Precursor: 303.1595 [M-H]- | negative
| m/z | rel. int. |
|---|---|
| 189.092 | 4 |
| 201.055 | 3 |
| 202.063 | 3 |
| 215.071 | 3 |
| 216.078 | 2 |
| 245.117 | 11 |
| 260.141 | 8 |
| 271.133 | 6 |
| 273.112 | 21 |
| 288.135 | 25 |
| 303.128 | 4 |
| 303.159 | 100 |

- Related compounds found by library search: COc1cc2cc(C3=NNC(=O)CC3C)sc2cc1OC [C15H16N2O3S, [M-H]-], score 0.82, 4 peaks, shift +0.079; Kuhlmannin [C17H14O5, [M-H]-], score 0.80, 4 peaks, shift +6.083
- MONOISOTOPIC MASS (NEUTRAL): 304.1675
- Top-ranked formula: C18H24O4
- Assign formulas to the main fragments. 288.135 C17H20O4-; 273.112 C16H17O4-; 271.133 C17H19O3-; 260.141 C16H20O3-; 245.117 C15H17O3-; 202.063 C12H10O3-; 201.055 C12H9O3-; 189.092 C12H13O2-
- Neutral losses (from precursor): CH3 (a methyl radical) to 288.135; CH4O (methanol) to 271.133
- What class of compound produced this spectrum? Prenol lipids / Diterpenoids
- Biosynthesis-based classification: Terpenoids; Diterpenoids; Podocarpane diterpenoids
- Predicted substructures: ketone, phenol, alcohol, methoxy, benzene ring
- Annotation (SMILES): O=C1CC2C(C)(CCC(O)C2(C)C)c2cc(O)c(OC)cc21
- Known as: 2,6-dihydroxy-7-methoxy-1,1,4a-trimethyl-3,4,10,10a-tetrahydro-2H-phenanthren-9-one
- Producer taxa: Azadirachta indica
- Instrument: Orbitrap ID-X
- Which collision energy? NCE 20/60 merged
